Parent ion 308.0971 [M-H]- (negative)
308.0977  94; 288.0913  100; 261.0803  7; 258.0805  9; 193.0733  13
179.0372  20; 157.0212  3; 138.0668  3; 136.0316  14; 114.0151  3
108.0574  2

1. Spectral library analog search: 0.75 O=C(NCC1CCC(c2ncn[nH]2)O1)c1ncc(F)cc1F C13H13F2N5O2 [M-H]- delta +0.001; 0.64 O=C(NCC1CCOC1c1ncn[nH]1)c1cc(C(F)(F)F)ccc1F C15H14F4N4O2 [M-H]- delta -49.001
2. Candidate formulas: C12H20FNO5S (-0.8 ppm), C7H19Cl2F2N7 (-1.1 ppm), C13H13F2N5O2 (+2.1 ppm), C10H20ClN5O2S (+5.7 ppm); 41 CHNOPSFCl formulas within 10 ppm
3. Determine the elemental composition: C13H13F2N5O2
4. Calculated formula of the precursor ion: C13H12F2N5O2-
5. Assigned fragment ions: 288.0913 C13H11FN5O2-; 261.0803 C12H10FN4O2-; 193.0733 C8H9N4O2-; 138.0668 C6H8N3O-; 114.0151 C5H2F2N-
6. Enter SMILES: O=C(NCC1CCOC1c1ncn[nH]1)c1ncc(F)cc1F
7. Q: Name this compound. 3,5-difluoro-N-{[(2S,3S)-2-(1H-1,2,4-triazol-5-yl)oxolan-3-yl]methyl}pyridine-2-carboxamide
8. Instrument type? Bruker timsTOF Pro 2
9. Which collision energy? 20 eV
10. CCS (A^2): 167.8
